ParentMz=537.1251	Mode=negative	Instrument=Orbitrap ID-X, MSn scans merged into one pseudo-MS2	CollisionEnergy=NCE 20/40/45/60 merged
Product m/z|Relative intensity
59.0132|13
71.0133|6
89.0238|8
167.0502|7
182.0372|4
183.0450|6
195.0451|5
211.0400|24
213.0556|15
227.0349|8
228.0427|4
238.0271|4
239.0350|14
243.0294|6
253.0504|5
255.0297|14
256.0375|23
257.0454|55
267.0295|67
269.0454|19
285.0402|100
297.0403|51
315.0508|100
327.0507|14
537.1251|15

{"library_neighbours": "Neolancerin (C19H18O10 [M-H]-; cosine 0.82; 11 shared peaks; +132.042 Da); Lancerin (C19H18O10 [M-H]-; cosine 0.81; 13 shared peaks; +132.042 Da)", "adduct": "[M-H]-", "formula": "C24H26O14", "precursor_ion": "C24H25O14-", "fragments": "315.0508 C16H11O7-, 285.0402 C15H9O6-, 267.0295 C15H7O5-", "class": "Organoheterocyclic compounds > Benzopyrans", "smiles": "O=c1c2cc(O)ccc2oc2cc(O)c(C3OC(CO)C(O)C(O)C3OC3OCC(O)(CO)C3O)c(O)c12", "name": "Sibiricaxanthone B", "main_genus": "Polygala"}
